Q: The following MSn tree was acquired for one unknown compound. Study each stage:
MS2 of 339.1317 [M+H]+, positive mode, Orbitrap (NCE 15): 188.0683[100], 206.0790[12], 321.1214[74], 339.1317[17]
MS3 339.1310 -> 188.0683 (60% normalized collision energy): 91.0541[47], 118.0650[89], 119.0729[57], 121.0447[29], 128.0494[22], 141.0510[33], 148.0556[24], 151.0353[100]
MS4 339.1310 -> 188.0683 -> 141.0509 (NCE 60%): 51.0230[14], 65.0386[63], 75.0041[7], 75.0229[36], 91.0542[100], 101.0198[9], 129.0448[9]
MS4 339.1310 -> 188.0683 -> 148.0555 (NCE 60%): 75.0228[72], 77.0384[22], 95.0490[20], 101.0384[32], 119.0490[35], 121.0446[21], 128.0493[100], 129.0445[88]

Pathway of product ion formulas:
C17H18F3N2O2+ -(C8H9NO2)-> C9H9F3N+ -(CH2FN)-> C8H7F2+
C17H18F3N2O2+ -(C8H9NO2)-> C9H9F3N+ -(F2H2)-> C9H7FN+
{"formula": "C17H17F3N2O2", "smiles": "N(CC(O)c1ccc(C(F)(F)F)cc1)C(=O)Nc1ccc(C)cc1"}
